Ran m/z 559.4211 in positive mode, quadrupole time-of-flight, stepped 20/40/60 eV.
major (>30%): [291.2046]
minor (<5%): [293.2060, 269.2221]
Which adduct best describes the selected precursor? [2M+Na]+. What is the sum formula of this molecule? C15H28N2O2. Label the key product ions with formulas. 291.2046 C15H28N2NaO2+. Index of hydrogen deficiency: 3.
